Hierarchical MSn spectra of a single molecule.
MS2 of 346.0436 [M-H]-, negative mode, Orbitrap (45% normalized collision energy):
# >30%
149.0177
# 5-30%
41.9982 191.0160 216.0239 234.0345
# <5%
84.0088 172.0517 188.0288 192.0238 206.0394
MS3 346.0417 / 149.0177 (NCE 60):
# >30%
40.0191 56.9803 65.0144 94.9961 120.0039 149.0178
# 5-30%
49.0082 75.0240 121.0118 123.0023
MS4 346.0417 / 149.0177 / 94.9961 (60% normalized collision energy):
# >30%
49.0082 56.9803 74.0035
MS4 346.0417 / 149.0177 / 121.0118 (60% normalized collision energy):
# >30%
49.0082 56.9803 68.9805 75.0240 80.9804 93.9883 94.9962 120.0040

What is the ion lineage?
C16H13ClN3O2S-, minus C9H8ClNO2 gives C7H5N2S-, minus C2H2N2 gives C5H3S-
C16H13ClN3O2S-, minus C9H8ClNO2 gives C7H5N2S-, minus N2 gives C7H5S-
Formula: C16H14ClN3O2S
Smiles: O=C(NCC(O)c1cccc(Cl)c1)c1cn[nH]c1-c1ccsc1
